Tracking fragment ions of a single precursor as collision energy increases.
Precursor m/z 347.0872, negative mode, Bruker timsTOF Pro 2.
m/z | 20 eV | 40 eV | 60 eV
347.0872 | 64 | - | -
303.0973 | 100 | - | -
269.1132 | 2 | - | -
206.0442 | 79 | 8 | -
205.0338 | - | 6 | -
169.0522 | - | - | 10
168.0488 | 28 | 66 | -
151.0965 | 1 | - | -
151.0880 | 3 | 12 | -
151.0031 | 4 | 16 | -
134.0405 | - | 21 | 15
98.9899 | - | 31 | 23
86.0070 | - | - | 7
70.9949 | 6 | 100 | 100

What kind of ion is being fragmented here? [M-H]-
Assigned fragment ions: 303.0973 C16H16FN2OS-, 206.0442 C11H9FNS-
What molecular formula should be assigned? C17H17FN2O3S
Compound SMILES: Cc1nc(Cc2ccc(F)cc2)sc1C(=O)N1CCCC1C(=O)O
